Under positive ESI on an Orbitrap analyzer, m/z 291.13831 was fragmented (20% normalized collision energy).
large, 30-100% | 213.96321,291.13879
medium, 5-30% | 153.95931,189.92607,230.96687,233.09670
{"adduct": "[M]+", "formula": "C15H18FN3O2", "smiles": "CC1CC(=O)NN=C1c1ccc(N2CCOCC2)c(F)c1"}
